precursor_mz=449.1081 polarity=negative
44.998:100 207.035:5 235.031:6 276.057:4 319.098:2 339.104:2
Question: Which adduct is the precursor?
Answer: [M+HCOO]-
Question: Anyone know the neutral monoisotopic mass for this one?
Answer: 404.1096
Question: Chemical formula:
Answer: C19H15F3N4O3
Question: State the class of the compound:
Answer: Diazanaphthalenes / Naphthyridines
Question: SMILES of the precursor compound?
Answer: NC1CCN(c2nc3c(cc2F)c(=O)c(C(=O)O)cn3-c2ccc(F)cc2F)C1
Question: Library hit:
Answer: Tosufloxacin
Question: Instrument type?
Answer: Orbitrap ID-X
Question: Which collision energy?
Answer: 60% (normalized)
